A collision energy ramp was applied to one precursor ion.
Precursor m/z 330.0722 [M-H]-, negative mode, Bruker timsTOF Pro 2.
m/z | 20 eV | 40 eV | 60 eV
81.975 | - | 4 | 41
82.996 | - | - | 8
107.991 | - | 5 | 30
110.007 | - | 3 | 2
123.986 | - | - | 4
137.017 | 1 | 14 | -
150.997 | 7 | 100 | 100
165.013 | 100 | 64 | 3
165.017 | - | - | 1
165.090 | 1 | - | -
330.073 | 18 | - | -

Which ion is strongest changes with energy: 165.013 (C7H5N2OS-) at the low end, 150.997 (C6H3N2OS-) at the high end.
- Label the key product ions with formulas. 165.013 C7H5N2OS-, 150.997 C6H3N2OS-, 137.017 C6H5N2S-
- Formula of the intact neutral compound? C16H14FN3O2S
- Best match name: N-[2-(4-fluorophenyl)ethyl]-2-{4-oxo-3H,4H-thieno[3,2-d]pyrimidin-3-yl}acetamide
- Resolved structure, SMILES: O=C(Cn1cnc2ccsc2c1=O)NCCc1ccc(F)cc1
